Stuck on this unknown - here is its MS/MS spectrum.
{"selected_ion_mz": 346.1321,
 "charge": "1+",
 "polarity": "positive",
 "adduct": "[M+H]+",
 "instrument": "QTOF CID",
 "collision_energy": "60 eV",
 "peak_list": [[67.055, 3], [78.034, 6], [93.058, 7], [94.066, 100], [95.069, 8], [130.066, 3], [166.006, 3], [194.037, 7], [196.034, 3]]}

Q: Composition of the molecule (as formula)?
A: C18H20ClN3O2
Q: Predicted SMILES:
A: CN(Cc1cccn1C)C(=O)c1cc(N2CCCC2=O)ccc1Cl
Q: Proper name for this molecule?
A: 2-chloro-N-methyl-N-[(1-methyl-1H-pyrrol-2-yl)methyl]-5-(2-oxopyrrolidin-1-yl)benzamide
